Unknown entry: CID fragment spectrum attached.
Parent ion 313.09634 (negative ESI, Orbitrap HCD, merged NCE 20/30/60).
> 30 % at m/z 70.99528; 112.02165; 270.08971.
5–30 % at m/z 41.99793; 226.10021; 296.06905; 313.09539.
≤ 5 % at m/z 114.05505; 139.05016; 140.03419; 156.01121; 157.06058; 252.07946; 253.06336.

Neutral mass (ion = [M-H]-): 313.09634 + 1.0073 = 314.1036 Da.
The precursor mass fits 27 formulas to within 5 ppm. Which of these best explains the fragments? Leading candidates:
C10H20F2N4OS2 -3.3 ppm, 98%
C10H17F3N4O2S +3.8 ppm, 66%
C12H18N4O4S -4.0 ppm, 100%
Rather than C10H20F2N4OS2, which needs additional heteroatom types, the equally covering C12H18N4O4S is selected (-4.0 ppm, RDBE 6).
Major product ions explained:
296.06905 C12H14N3O4S-, loss of ammonia (H3N)
270.08971 C11H16N3O3S-, loss of isocyanic acid (CHNO)
226.10021 C10H16N3OS-, loss of C2HNO3
112.02165 C5H6NS-, loss of C7H11N3O4
41.99793 CNO-, loss of C11H17N3O3S; cyanate
Fragment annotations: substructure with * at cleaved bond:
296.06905 *C(=O)NCCCC(NC(=O)c1sc(C)nc1C)C(=O)O
270.08971 *NCCCC(NC(=O)c1sc(C)nc1C)C(=O)O
226.10021 *NCCCC(*)NC(=O)c1sc(C)nc1C
112.02165 *c1sc(C)nc1C
The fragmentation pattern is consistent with Cc1nc(C)c(C(=O)NC(CCCNC(N)=O)C(=O)O)s1, formula C12H18N4O4S.
FYI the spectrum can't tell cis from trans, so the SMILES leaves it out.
